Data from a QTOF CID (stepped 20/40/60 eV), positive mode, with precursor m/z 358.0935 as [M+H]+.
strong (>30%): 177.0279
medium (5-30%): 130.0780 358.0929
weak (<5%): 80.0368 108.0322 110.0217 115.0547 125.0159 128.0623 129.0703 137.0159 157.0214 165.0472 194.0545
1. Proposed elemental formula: C16H15ClF3N3O
2. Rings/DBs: 9
3. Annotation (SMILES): FC(F)(F)Cn1cc(C(=O)NCC2(c3cccc(Cl)c3)CC2)cn1
